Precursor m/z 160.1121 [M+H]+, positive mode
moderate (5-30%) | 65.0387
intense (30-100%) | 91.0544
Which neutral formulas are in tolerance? C11H13N (+0.2 ppm)
What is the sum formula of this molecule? C11H13N
Elemental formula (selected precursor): C11H14N+
Double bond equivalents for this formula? 6
Class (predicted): Phenylmethylamines
Structure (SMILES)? C#CCN(C)Cc1ccccc1
Structure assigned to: pargyline
Instrument: Orbitrap ID-X
Collision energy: 60% (normalized)
